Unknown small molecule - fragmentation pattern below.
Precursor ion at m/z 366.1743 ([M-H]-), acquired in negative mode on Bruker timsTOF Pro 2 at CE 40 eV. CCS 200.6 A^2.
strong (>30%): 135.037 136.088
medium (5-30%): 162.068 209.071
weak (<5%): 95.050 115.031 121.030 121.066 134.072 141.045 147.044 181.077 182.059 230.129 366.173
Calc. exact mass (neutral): 367.1808
What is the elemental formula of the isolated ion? C20H21FN5O-
Fragment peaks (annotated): 162.068 C8H8N3O-; 136.088 C7H10N3-; 135.037 C7H4FN2-
m/z 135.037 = C7H4FN2-
Which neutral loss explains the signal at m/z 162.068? C12H13FN2
Formula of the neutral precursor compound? C20H22FN5O
Sum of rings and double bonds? 12
What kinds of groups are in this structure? amide, aniline nitrogen, nitrile, benzene ring, piperidine, pyrazole, aryl fluoride
Q: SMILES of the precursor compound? C1CC(C(=O)Nc2cc(C3CC3C)n[nH]2)CCN1c1ccc(C#N)cc1F
Record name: 1-(4-cyano-2-fluorophenyl)-N-[3-(2-methylcyclopropyl)-1H-pyrazol-5-yl]piperidine-4-carboxamide
